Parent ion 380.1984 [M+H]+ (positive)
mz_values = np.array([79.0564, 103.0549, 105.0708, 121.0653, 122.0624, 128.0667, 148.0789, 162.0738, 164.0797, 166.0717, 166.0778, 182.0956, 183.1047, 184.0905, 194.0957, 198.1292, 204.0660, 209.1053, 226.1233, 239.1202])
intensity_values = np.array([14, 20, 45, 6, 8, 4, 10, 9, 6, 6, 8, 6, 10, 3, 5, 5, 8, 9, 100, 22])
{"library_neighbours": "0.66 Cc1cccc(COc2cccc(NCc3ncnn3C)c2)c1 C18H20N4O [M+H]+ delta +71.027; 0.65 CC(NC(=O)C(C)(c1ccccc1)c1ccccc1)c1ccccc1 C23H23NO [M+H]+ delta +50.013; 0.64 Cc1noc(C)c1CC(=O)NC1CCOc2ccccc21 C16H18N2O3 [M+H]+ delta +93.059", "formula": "C22H25N3O3", "precursor_ion": "C22H26N3O3+", "smiles": "CC(Oc1ccccc1NCc1noc(C2CCOCC2)n1)c1ccccc1", "instrument": "Bruker timsTOF Pro 2", "collision_energy": "20/40/60 eV combined", "ccs": "275.0"}
